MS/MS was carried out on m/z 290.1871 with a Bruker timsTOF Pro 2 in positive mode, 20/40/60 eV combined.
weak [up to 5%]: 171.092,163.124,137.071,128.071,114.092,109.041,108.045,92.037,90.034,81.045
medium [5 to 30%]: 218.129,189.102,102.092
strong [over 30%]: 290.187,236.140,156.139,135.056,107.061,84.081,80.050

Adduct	[M+H]+
Neutral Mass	289.1790
Candidate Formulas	C16H23N3O2 (+2.8 ppm), C11H24ClN7 (+5.7 ppm), C9H20FN9O (+8.1 ppm), C11H21F2N7 (-9.8 ppm); 10 CHNOPSFCl formulas within 10 ppm
Formula	C16H23N3O2
Diagnostic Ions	84.081 = tetrahydropyridinium (piperidine type)
Smiles	O=C(c1c[nH]nc1C1CC1)N1CCCC(OCC2CC2)C1
